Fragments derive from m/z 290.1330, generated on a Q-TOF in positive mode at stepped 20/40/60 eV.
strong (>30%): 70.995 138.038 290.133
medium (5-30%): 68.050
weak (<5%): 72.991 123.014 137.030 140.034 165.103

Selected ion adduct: [M+H]+. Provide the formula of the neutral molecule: C15H19N3OS. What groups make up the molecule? thiazole. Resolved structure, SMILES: CC(C)(C)c1ccc(=O)n(Cc2csc(C3CC3)n2)n1.
